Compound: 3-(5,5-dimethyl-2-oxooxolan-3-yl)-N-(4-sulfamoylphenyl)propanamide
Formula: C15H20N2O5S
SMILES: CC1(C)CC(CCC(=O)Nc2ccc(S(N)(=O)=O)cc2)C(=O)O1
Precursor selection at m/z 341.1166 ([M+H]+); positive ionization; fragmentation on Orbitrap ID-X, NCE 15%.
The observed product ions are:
141.0909(12.2%)  151.0753(5.6%)  169.0859(100.0%)  295.1115(4.2%)  341.1164(4.5%)
